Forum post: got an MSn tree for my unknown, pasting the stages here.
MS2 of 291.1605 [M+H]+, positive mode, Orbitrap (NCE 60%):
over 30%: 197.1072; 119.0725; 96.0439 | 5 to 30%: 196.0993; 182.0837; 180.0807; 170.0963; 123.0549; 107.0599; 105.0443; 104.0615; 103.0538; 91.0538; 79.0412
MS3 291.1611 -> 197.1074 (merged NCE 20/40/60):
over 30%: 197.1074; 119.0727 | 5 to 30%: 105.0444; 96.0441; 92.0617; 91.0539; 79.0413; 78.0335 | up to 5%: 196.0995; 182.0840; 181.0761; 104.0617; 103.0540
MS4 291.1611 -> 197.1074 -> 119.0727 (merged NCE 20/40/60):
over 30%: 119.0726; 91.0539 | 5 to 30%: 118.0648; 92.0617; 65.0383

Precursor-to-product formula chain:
C18H19N4+ -(C5H6N2)-> C13H13N2+ -(C5H4N)-> C8H9N+
Formula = C18H18N4
Class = Benzenoids > Benzene and substituted derivatives > Benzylamines
Smiles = c1ccc(NCc2ccc(CNc3ccccn3)cc2)nc1
